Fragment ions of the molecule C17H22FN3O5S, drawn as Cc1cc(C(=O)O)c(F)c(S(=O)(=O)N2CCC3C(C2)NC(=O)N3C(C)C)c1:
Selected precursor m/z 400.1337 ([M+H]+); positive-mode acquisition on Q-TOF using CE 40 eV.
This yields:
Large [>30%]:
137.040 [C8H6FO+]; 201.002 [C8H6FO3S+]; 340.077 [C14H15FN3O4S+]; 382.125 [C17H21FN3O4S+]
Medium [5-30%]:
153.035 [C8H6FO2+]; 216.997 [C8H6FO4S+]; 236.038; 256.044 [C11H11FNO3S+]
Collision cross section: 180.2
